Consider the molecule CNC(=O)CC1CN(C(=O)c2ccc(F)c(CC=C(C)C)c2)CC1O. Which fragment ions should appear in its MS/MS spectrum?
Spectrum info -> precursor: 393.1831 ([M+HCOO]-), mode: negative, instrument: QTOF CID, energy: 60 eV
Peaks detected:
# mass/charge;Abundance
72.045;8
163.092;100
218.102;14
272.153;9
